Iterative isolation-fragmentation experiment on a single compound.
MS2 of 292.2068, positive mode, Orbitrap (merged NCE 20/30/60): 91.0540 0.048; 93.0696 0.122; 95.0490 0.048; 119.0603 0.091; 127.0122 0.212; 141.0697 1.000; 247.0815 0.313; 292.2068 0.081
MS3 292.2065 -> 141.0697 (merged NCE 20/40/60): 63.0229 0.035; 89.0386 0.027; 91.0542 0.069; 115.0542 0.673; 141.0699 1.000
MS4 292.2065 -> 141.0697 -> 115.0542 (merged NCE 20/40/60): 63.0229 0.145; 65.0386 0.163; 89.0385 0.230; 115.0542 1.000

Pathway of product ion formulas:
C21H26N+ -(C10H17N)-> C11H9+ -(C2H2)-> C9H7+
Ion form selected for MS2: [M+H]+
What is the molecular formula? C21H25N
Record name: terbinafine
Structure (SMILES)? CN(CC=CC#CC(C)(C)C)Cc1cccc2ccccc12
